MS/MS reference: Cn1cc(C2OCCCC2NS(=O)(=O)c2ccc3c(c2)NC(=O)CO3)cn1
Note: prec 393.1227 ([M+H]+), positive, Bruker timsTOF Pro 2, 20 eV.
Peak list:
83.0613 12 C4H7N2+
98.0610 38 C5H8NO+
137.0956 6
165.1032 71 C9H13N2O+
180.1137 2 C9H14N3O+
181.1216 52
196.0068 83 C8H6NO3S+
212.0016 9 C8H6NO4S+
281.0600 3 C12H13N2O4S+
311.0706 77 C13H15N2O5S+
375.1123 2 C17H19N4O4S+
393.1238 100 C17H21N4O5S+
Ion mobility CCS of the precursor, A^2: 193.7
